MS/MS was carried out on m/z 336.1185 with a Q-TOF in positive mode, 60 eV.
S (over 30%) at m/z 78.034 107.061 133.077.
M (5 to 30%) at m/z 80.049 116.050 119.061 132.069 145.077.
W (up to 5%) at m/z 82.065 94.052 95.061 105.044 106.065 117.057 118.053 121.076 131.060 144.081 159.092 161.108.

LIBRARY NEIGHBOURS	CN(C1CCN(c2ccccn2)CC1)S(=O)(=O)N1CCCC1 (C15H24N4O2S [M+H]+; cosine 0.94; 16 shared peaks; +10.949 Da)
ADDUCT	[M+H]+
FORMULA	C16H18FN3O2S
SMILES	O=S(=O)(NC1CCN(c2ccccn2)CC1)c1ccccc1F
NAME	2-fluoro-N-[1-(pyridin-2-yl)piperidin-4-yl]benzene-1-sulfonamide
